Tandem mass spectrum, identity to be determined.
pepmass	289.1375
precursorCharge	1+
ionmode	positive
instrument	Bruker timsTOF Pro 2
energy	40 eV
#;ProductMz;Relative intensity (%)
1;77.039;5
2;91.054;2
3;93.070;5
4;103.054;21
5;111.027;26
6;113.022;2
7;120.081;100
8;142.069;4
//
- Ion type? [M+H]+
- neutral_monoisotopic_mass: 288.1296
- Which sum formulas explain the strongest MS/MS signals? 142.069 C7H12NS+; 120.081 C8H10N+; 111.027 C6H7S+; 103.054 C8H7+; 93.070 C7H9+; 77.039 C6H5+
- Identify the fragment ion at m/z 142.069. C7H12NS+
- What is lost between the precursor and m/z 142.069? C9H9NO
- Which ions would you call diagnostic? 120.081 = phenylalanine immonium, 91.054 = benzyl/tropylium, 77.039 = phenyl
- From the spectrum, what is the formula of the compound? C16H20N2OS
- Functional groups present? amide; primary amine; benzene ring; thiophene
- What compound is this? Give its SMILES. CN(CCc1cccs1)C(=O)C(N)Cc1ccccc1
